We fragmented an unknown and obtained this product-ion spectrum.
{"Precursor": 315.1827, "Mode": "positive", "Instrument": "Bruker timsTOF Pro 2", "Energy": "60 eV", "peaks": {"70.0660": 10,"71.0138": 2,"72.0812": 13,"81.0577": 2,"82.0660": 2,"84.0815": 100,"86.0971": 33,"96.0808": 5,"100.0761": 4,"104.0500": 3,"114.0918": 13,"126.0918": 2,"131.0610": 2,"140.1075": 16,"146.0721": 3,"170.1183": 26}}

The [M+H]+ assignment implies a neutral mass of 315.1827 - 1.0073 = 314.1754 Da.
Formula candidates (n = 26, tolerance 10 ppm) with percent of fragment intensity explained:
C14H23FN4O3 0.0 ppm, 100%
C10H22N10S +1.5 ppm, 99%
C15H27N2O3P -1.6 ppm, 99%
C8H24FN8O2P +3.3 ppm, 99%
C17H22N4O2 +3.7 ppm, 100%
Spectrum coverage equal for C17H22N4O2 and C14H23FN4O3. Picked C17H22N4O2, +3.7 ppm, RDBE 9.
Key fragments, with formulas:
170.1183 C9H16NO2+, loss of C8H7N3
140.1075 C8H14NO+, loss of C9H9N3O
114.0918 C6H12NO+, loss of C11H11N3O
86.0971 C5H12N+, loss of C12H11N3O2
84.0815 C5H10N+, loss of C12H13N3O2
72.0812 C4H10N+, loss of C13H13N3O2
70.0660 C4H8N+, loss of C13H15N3O2
Record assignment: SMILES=c1(-n2ncnc2CN2CC(C)OC3(CCOC3)C2)ccccc1; formula=C17H22N4O2
